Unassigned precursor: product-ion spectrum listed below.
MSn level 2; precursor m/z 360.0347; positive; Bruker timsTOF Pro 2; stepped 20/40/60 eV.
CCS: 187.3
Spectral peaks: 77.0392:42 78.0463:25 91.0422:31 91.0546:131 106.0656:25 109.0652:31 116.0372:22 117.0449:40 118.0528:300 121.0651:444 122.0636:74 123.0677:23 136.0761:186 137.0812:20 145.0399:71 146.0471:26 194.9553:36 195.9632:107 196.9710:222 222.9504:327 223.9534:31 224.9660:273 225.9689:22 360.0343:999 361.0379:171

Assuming [M+H]+, what neutral mass results? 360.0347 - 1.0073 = 359.0274 Da.
The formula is C16H14BrN3O2 (+1.4 ppm, RDBE 11).
Diagnostic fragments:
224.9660 C8H6BrN2O+, loss of C8H9NO
222.9504 C8H4BrN2O+, loss of C8H11NO
196.9710 C7H6BrN2+, loss of C9H9NO2
136.0761 C8H10NO+, loss of C8H5BrN2O
121.0651 C8H9O+, loss of C8H6BrN3O
118.0528 C7H6N2+, loss of C9H9BrNO2
91.0546 C7H7+, loss of C9H8BrN3O2; benzyl/tropylium
Which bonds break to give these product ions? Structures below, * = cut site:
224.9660 *C(=O)c1c[nH]c2ncc(Br)cc12
222.9504 *C(=O)c1c[nH]c2ncc(Br)cc12
196.9710 *c1c[nH]c2ncc(Br)cc12
136.0761 *NCc1cccc(OC)c1
ID: COc1cccc(CNC(=O)c2c[nH]c3ncc(Br)cc23)c1  FORMULA: C16H14BrN3O2
